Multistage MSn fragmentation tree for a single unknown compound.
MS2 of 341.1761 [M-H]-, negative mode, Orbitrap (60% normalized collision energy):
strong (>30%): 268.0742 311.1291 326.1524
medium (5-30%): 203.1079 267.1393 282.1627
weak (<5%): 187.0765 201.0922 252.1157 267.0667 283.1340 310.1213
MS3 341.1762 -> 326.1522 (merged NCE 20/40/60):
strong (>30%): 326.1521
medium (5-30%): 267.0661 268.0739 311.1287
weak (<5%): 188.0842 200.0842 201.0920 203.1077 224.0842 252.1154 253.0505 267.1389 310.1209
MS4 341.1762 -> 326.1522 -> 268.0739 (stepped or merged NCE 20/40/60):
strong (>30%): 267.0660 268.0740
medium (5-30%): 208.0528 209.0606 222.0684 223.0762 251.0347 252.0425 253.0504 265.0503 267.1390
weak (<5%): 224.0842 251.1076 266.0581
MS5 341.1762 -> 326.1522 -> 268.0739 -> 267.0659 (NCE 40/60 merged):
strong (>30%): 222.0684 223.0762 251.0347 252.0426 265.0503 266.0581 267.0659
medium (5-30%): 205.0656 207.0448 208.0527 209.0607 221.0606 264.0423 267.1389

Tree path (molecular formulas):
C21H25O4- -(CH3)-> C20H22O4- -(C4H10)-> C16H12O4- -(H)-> C16H11O4-
{"formula": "C21H26O4", "smiles": "COc1c(C(C)C)cc(O)c2c1CCC1C3=C(CCC21C)C(=O)OC3", "name": "Neotriptophenolide", "main_family": "Celastraceae"}
